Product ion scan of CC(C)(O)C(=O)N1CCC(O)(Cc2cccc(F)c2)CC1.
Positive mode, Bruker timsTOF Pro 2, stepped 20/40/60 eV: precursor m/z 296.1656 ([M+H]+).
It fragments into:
80.050 / 66, 109.045 / 305 (C7H6F+), 124.112 / 109 (C8H14N+), 147.061 / 177 (C10H8F+), 150.072 / 110 (C9H9FN+), 163.092 / 60 (C11H12F+), 173.077 / 70 (C12H10F+), 175.093 / 78 (C12H12F+), 190.103 / 999 (C12H13FN+), 192.119 / 268 (C12H15FN+), 208.113 / 242 (C12H15FNO+), 232.150 / 489 (C15H19FN+), 250.161 / 541 (C15H21FNO+), 260.145 / 329 (C16H19FNO+), 278.155 / 676 (C16H21FNO2+), 296.166 / 211 (C16H23FNO3+)
